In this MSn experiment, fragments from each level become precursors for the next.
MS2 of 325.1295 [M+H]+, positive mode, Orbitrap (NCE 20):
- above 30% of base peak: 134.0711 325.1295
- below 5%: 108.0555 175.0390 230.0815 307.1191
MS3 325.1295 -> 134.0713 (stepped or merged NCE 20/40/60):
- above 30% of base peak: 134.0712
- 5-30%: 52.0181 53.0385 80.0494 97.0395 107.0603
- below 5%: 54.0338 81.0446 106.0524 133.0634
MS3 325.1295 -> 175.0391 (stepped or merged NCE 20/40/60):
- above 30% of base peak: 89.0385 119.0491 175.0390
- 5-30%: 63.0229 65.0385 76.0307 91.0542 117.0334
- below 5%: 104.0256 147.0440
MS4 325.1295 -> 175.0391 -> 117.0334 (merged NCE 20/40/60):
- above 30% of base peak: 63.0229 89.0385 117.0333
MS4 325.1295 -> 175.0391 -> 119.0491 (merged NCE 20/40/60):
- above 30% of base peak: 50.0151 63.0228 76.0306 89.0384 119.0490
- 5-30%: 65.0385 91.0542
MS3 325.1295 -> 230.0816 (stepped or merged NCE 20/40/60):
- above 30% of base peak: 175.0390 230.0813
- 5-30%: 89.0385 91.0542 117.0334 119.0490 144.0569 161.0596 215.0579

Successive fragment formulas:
C17H17N4O3+ -(C10H9NO3)-> C7H8N3+
C17H17N4O3+ -(C7H10N4)-> C10H7O3+ -(C2H2O2)-> C8H5O+
C17H17N4O3+ -(C7H10N4)-> C10H7O3+ -(C2O2)-> C8H7O+
C17H17N4O3+ -(C4H5N3)-> C13H12NO3+
1. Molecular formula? C17H16N4O3
2. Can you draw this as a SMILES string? COc1cccc2cc(C(=O)NC3CN(c4cnccn4)C3)oc12
